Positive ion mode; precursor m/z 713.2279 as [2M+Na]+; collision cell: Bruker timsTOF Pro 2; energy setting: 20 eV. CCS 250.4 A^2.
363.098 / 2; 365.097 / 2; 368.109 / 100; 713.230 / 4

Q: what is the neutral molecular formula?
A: C16H18F3NO4
